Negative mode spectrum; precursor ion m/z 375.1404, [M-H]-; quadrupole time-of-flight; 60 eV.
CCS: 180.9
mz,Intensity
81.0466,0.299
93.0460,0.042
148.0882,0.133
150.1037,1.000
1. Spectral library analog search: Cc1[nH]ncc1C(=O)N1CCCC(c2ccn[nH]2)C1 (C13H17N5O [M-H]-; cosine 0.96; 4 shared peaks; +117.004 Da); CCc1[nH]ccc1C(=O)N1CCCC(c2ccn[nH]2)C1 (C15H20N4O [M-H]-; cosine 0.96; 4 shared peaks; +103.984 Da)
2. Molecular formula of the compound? C19H22ClFN4O
3. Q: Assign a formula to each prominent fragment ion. 150.1037 C8H12N3-, 148.0882 C8H10N3-, 93.0460 C5H5N2-
4. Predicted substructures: urea, benzene ring, piperidine, pyrazole, aryl fluoride, aryl chloride
5. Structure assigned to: N-{[1-(2-chloro-4-fluorophenyl)cyclopropyl]methyl}-3-(1H-pyrazol-5-yl)piperidine-1-carboxamide
6. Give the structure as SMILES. O=C(NCC1(c2ccc(F)cc2Cl)CC1)N1CCCC(c2ccn[nH]2)C1
